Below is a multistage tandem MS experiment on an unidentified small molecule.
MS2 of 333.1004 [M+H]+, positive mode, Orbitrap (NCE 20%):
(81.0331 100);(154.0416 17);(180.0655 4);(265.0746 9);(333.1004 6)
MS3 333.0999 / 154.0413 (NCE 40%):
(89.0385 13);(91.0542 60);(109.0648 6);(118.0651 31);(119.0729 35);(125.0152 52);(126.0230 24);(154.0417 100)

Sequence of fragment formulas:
C17H18ClN2O3+, minus C9H9NO3 gives C8H9ClN+
Formula	C17H17ClN2O3
Smiles	Cc1ccc(N2CC(C(=O)NCc3ccco3)CC2=O)cc1Cl
